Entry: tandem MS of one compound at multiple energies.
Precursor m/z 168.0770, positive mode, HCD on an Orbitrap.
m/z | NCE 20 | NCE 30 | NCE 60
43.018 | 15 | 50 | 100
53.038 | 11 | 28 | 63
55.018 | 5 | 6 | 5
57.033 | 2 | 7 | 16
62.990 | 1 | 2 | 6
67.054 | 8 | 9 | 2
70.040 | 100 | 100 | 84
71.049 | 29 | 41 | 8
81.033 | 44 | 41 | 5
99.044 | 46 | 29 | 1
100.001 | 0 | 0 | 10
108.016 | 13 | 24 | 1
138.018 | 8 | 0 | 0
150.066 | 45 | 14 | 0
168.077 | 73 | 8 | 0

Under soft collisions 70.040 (C2H4N3+) leads; under hard collisions 43.018 (C2H3O+) leads.
ADDUCT: [M+H]+
FRAGMENTS: 150.066 C7H8N3O+, 99.044 C5H7O2+, 81.033 C5H5O+, 71.049 C4H7O+, 70.040 C2H4N3+, 57.033 C3H5O+, 53.038 C4H5+, 43.018 C2H3O+
FORMULA: C7H9N3O2
SMILES: n1ccn(C2CC(C(=O)O)C2)n1
